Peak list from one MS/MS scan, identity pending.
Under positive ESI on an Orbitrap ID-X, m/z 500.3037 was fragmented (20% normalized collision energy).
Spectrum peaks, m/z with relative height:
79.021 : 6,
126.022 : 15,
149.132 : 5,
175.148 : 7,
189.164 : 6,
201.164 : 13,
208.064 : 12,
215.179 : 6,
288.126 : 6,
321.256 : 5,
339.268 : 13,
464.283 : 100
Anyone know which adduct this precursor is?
[M+H]+
Neutral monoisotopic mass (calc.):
499.2968
Precursor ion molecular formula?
C26H46NO6S+
For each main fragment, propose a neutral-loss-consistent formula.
464.283 C26H42NO4S+; 339.268 C24H35O+; 215.179 C16H23+; 208.064 C7H14NO4S+; 201.164 C15H21+; 189.164 C14H21+; 175.148 C13H19+; 126.022 C2H8NO3S+
Deduce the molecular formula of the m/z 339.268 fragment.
C24H35O+
Can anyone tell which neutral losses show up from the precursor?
H4O2 (two waters) to 464.283
What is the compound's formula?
C26H45NO6S
Note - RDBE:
5
Compound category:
Bile acids, alcohols and derivatives
Biosynthetic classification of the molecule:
Terpenoids / Steroids
Which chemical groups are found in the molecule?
amide, alcohol, sulfonic acid, steroid-type tetracycle
Molecular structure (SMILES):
OC1CCC2(C)C(C1)CC(O)C1C2CCC2(C)C(C(C)CCC(=O)NCCS(=O)(=O)O)CCC12
From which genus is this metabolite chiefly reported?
Homo
